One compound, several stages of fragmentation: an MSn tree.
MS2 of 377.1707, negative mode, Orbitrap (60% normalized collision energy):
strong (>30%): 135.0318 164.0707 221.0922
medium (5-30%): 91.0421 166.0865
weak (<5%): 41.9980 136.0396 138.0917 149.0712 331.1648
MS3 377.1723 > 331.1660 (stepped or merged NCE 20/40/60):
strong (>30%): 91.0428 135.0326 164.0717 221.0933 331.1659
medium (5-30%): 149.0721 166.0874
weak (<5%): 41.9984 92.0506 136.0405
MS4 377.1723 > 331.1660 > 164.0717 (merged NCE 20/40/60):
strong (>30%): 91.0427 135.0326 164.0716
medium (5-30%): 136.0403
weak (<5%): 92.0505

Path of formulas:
C19H25N2O6- -(CH2O2)-> C18H23N2O4- -(C9H13NO2)-> C9H10NO2-
Adduct	[M+HCOO]-
Formula	C18H24N2O4
Smiles	CCOC(=O)c1cccc(NC(=O)CNC(=O)C2CCCCC2)c1
